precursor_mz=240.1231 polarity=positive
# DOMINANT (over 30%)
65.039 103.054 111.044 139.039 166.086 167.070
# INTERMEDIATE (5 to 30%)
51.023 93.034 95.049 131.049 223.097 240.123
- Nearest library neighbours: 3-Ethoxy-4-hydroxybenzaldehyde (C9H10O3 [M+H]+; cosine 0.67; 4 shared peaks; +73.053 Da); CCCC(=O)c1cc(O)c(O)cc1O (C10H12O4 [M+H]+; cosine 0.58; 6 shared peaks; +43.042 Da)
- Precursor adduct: [M+H]+
- From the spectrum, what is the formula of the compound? C12H17NO4
- Fragment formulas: 167.070 C9H11O3+, 166.086 C9H12NO2+, 111.044 C6H7O2+, 103.054 C8H7+, 65.039 C5H5+
- Product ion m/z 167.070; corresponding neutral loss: C3H7NO
- What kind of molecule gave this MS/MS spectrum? Benzenoids > Benzene and substituted derivatives > Phenethylamines
- Predicted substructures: ester, phenol, primary amine, benzene ring
- Structure, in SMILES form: CCOC(=O)C(C)(N)Cc1ccc(O)c(O)c1
- Known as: Methyldopate
- Instrument: Orbitrap ID-X, MSn scans merged into one pseudo-MS2
- Collision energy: stepped or merged NCE 15/20/40/60
